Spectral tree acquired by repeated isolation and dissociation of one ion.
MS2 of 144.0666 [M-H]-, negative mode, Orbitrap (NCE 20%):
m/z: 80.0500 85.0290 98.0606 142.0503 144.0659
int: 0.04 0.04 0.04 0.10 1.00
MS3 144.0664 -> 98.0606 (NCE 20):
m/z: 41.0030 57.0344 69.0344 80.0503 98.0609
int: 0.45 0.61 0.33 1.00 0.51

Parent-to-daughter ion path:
C6H10NO3- -(CH2O2)-> C5H8NO-
What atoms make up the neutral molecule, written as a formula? C6H11NO3. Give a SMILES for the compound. CC1(C(=O)O)CC(O)CN1.
